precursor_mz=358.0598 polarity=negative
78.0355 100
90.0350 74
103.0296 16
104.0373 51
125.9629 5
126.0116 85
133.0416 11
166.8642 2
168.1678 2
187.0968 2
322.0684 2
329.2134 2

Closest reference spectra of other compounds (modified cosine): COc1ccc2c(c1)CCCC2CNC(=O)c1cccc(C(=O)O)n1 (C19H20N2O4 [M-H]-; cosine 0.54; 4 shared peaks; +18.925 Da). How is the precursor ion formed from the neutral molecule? [M-H]-. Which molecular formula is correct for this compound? C17H14ClN3O4. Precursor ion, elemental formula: C17H13ClN3O4-. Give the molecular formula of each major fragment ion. 133.0416 C7H5N2O-; 126.0116 C6H5ClN-; 103.0296 C6H3N2-; 90.0350 C6H4N-; 78.0355 C5H4N-. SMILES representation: O=C(NC1CCN(c2ccccc2Cl)C1=O)c1ccc(C(=O)O)nc1. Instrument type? Bruker timsTOF Pro 2. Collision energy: 60 eV. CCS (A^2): 194.0.
